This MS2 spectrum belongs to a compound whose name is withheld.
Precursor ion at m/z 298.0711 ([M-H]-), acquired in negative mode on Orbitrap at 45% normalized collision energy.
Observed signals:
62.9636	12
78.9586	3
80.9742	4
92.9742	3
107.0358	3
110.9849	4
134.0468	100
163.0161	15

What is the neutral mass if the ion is [M-H]-? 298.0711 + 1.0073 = 299.0784 Da.
Only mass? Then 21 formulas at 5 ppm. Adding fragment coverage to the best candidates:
C10H14N5O4P +0.1 ppm, 100%
C11H14ClN5O3 -0.5 ppm, 100%
C9H10FN7O4 +1.8 ppm, 84%
C7H12F3N7OS +2.6 ppm, 81%
Fragments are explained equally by C10H14N5O4P and C11H14ClN5O3; identified formula C10H14N5O4P (+0.1 ppm, RDBE 7).
Annotated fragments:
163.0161 C5H8O4P-, loss of C5H5N5
134.0468 C5H4N5-, loss of C5H9O4P
110.9849 CH4O4P-, loss of C9H9N5
80.9742 H2O3P-, loss of C10H11N5O
62.9636 O2P-, loss of C10H13N5O2
Fragment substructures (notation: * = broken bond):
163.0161 *CC1(OCP(=O)(O)O)CC1
134.0468 *n1cnc2cnc(N)nc21
110.9849 *OCP(=O)(O)O
80.9742 *P(=O)(O)O
Any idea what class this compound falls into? Organoheterocyclic compounds > Imidazopyrimidines > Purines and purine derivatives
Confirmed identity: Besifovir, C10H14N5O4P, Nc1ncc2ncn(CC3(OCP(=O)(O)O)CC3)c2n1
